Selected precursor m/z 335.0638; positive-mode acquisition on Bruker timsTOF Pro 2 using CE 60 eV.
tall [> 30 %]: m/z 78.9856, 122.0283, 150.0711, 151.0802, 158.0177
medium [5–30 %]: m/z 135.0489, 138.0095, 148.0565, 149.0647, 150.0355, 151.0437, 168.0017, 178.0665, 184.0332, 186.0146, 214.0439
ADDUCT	[M+H]+
NEUTRAL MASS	334.0554
PRECURSOR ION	C13H17ClFN2O3S+
FRAGMENTS	184.0332 C9H8ClFN+; 158.0177 C7H6ClFN+; 150.0711 C9H9FN+; 122.0283 C3H8NO2S+; 78.9856 CH3O2S+
FORMULA	C13H16ClFN2O3S
RDBE	6
GROUPS	amide, sulfonamide, benzene ring, aryl fluoride, aryl chloride
SMILES	CN(CC(=O)N1CCCc2ccc(F)c(Cl)c21)S(C)(=O)=O
